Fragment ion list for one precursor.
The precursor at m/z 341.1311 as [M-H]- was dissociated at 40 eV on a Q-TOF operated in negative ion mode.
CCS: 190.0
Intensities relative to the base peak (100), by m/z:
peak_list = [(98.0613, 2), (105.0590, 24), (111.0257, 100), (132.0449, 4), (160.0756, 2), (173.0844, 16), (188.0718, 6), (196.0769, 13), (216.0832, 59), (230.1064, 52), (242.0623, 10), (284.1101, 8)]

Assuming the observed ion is [M-H]-, M is 341.1311 + 1.0073 = 342.1384 Da.
Considering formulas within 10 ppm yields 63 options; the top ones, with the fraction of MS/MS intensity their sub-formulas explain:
C19H19FN2O3 +1.2 ppm, 100%
C15H18N8S +2.5 ppm, 100%
C22H18N2O2 +4.5 ppm, 100%
C12H16F2N8O2 +5.7 ppm, 100%
Coverage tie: C19H19FN2O3 and C15H18N8S. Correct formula C19H19FN2O3, mass error +1.2 ppm, RDBE 11.
Product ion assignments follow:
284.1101 C17H15FNO2-, loss of C2H3NO
242.0623 C14H9FNO2-, loss of C5H9NO
230.1064 C13H14N2O2-, loss of C6H4FO
216.0832 C13H11FNO-, loss of C6H7NO2
196.0769 C13H10NO-, loss of C6H8FNO2
188.0718 C11H10NO2-, loss of C8H8FNO
173.0844 C11H11NO-, loss of C8H7FNO2
132.0449 C8H6NO-, loss of C11H12FNO2
111.0257 C6H4FO-, loss of C13H14N2O2
So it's CNC(=O)C1(C(=O)Nc2cccc(COc3cccc(F)c3)c2)CC1, which fits C19H19FN2O3.
